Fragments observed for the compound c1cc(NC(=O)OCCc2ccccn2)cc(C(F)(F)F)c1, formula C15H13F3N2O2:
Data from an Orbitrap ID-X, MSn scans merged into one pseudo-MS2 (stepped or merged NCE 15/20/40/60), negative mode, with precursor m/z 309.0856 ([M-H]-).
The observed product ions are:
strong: 160.0372
medium: 120.0251,100.0189
weak: 68.9955,92.0497,74.0033,50.0033,140.0312,49.0081
